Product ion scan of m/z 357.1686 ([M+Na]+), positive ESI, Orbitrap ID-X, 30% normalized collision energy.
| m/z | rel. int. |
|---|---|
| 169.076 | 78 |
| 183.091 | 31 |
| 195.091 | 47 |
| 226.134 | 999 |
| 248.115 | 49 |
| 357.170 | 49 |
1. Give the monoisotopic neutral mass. 334.1794
2. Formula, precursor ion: C20H22N4NaO+
3. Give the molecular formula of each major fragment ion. 248.115 C14H15N3Na+, 226.134 C14H16N3+, 195.091 C13H11N2+, 183.091 C12H11N2+, 169.076 C11H9N2+
4. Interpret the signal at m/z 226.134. C14H16N3+
5. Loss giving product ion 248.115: C6H7NO
6. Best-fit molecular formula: C20H22N4O
7. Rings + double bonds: 12
8. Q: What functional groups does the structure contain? tertiary amine; pyridine; piperidine
9. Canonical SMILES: c1cnc2nc(C3CCN(Cc4cc(C5CC5)on4)CC3)ccc2c1
